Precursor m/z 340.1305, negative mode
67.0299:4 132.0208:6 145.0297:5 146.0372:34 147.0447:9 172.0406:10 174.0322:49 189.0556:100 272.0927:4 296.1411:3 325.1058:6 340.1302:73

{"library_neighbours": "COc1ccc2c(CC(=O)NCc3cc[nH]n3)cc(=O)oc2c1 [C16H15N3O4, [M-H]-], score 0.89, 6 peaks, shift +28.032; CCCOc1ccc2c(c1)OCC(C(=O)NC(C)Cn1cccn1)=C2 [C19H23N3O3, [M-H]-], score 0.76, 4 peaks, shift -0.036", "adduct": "[M-H]-", "candidate_formulas": "C18H19N3O4 (+0.6 ppm), C9H24N7O3PS (-6.2 ppm), C13H25FNO6P (-7.6 ppm), C21H21ClFN (+9.1 ppm); 58 CHNOPSFCl formulas within 10 ppm", "formula": "C18H19N3O4", "smiles": "COc1ccc2c(CC(=O)NCCCn3ccnc3)cc(=O)oc2c1", "instrument": "Bruker timsTOF Pro 2", "collision_energy": "stepped 20/40/60 eV", "ccs": "189.6"}
